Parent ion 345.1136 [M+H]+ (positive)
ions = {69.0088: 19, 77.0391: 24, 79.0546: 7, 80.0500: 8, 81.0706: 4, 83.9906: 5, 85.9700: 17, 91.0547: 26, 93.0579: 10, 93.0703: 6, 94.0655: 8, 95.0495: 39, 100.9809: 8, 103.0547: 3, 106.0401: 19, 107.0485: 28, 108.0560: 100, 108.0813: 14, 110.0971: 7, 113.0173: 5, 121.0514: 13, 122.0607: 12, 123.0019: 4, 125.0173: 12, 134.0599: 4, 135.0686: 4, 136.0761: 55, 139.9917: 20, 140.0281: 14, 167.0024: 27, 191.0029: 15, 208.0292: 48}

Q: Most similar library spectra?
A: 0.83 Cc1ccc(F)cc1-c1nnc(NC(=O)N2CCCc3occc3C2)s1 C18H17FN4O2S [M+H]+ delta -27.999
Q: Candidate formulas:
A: C13H23Cl2FN2O3 (-1.9 ppm), C15H16N6O2S (+2.3 ppm), C14H18ClF5N2 (-4.5 ppm), C17H17ClN4O2 (+6.7 ppm), C12H17F5N4S (-9.0 ppm); 92 CHNOPSFCl formulas within 10 ppm
Q: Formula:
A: C15H16N6O2S
Q: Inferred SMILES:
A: Cc1[nH]ncc1-c1nnc(NC(=O)N2CCCc3occc3C2)s1
Q: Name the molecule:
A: N-[5-(5-methyl-1H-pyrazol-4-yl)-1,3,4-thiadiazol-2-yl]-4H,5H,6H,7H,8H-furo[3,2-c]azepine-5-carboxamide
Q: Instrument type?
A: Bruker timsTOF Pro 2
Q: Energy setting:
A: 60 eV
Q: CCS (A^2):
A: 183.9
